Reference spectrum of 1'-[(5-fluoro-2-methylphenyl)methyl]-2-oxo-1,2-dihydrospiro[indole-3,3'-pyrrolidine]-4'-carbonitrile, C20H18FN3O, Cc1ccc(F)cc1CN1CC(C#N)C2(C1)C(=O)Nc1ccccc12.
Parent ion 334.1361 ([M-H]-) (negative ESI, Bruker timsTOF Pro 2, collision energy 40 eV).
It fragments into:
183.0564(1.000)
156.0458(0.377)
169.0399(0.316)
144.0438(0.073)
334.1388(0.072)
109.0437(0.038)
132.0440(0.035)
CCS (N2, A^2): 191.5
